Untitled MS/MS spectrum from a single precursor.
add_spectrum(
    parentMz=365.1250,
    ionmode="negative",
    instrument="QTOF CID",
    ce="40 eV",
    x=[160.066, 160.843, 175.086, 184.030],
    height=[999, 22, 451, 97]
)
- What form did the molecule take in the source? [M-H]-
- Neutral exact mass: 366.1328
- How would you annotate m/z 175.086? C10H11N2O-
- Formula: C19H18N4O4
- Proposed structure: CN1C(=O)CCc2cc(NC(=O)CCc3nc(-c4ccco4)no3)ccc21
